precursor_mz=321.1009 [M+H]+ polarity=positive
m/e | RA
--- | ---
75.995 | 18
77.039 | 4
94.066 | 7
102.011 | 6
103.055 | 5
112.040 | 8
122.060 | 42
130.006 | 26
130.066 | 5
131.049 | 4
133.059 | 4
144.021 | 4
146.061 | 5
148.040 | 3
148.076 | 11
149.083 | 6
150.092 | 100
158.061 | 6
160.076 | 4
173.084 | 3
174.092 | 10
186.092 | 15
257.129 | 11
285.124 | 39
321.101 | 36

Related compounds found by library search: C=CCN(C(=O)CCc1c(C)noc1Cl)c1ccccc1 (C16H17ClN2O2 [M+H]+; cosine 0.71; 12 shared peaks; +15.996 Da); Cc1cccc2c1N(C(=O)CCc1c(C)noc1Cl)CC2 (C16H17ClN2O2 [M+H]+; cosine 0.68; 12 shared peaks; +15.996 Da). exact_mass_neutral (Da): 320.0928. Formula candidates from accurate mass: C16H17ClN2O3 (+2.7 ppm), C12H10F2N8O (-2.9 ppm), C10H12N10OS (+6.2 ppm); 76 CHNOPSFCl formulas within 10 ppm. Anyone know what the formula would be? C16H17ClN2O3. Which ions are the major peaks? 285.124 C16H17N2O3+; 257.129 C15H17N2O2+; 186.092 C12H12NO+; 150.092 C9H12NO+; 148.076 C9H10NO+; 130.006 C5H5ClNO+; 122.060 C7H8NO+; 75.995 C2H3ClN+. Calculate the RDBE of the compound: 9. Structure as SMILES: Cc1noc(Cl)c1CCC(=O)N1CCCc2cccc(O)c21. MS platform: Bruker timsTOF Pro 2. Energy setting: 20/40/60 eV combined. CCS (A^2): 167.0.
